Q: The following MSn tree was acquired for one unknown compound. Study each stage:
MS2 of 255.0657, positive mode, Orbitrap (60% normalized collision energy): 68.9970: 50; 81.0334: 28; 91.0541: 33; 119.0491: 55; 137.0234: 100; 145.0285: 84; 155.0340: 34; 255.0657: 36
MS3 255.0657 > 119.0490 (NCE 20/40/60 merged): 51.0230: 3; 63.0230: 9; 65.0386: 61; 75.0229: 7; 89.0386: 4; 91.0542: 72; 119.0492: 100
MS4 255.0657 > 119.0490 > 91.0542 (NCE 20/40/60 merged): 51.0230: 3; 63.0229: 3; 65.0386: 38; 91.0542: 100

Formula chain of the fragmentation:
C15H11O4+ -(C7H4O3)-> C8H7O+ -(CO)-> C7H7+
Adduct: [M+H]+
Formula: C15H10O4
Smiles: Oc1ccc(-c2cc(=O)c3ccc(O)cc3o2)cc1
Name: 7,4'-Dihydroxyflavone
Main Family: Fabaceae
